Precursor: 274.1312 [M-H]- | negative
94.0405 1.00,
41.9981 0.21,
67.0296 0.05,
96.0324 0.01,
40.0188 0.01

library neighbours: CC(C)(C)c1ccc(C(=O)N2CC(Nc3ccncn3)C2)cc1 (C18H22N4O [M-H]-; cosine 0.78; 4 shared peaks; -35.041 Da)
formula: C13H17N5O2
precursor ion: C13H16N5O2-
fragments: 94.0405 C4H4N3-; 67.0296 C3H3N2-
smiles: Cc1noc(C2CC(O)C(CNc3cnccn3)C2)n1
instrument: Orbitrap ID-X
collision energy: 60% (normalized)
